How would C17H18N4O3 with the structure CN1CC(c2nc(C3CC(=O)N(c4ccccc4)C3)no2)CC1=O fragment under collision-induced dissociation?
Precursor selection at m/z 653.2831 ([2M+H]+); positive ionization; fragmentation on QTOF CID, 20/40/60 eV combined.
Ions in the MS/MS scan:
327.1461 100
242.0933 12
202.0985 8
284.1038 3
